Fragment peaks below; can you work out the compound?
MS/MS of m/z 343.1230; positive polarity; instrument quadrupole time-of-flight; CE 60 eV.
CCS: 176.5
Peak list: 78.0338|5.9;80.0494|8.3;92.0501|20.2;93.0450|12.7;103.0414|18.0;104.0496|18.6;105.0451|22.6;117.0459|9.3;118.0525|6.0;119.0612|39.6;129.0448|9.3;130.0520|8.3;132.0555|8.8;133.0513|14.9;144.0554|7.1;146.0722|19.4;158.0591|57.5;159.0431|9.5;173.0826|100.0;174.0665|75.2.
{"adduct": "[M+H]+", "neutral_mass": "342.1150", "precursor_ion": "C17H19N4O2S+", "fragments": "174.0665 C9H8N3O+, 173.0826 C9H9N4+, 146.0722 C8H8N3+, 132.0555 C7H6N3+, 130.0520 C8H6N2+, 129.0448 C8H5N2+, 117.0459 C7H5N2+, 93.0450 C5H5N2+", "formula": "C17H18N4O2S", "rdbe": "11", "groups": "amide, benzene ring, pyrazole", "smiles": "Cn1ncc(C(=O)NCCS(=O)c2ccccc2)c1-n1cccc1"}
